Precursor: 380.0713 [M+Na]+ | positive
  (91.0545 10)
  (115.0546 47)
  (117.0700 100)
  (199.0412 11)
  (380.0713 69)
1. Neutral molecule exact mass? 357.0835
2. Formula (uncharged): C19H16FNO3S
3. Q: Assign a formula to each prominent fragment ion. 117.0700 C9H9+, 115.0546 C9H7+, 91.0545 C7H7+
4. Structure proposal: O=S(=O)(CC=Cc1ccccc1)Cc1coc(-c2ccc(F)cc2)n1
5. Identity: 2-(4-fluorophenyl)-4-[(3-phenylprop-2-ene-1-sulfonyl)methyl]-1,3-oxazole
6. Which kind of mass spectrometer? Bruker timsTOF Pro 2
7. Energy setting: 20/40/60 eV combined
8. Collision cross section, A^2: 189.7
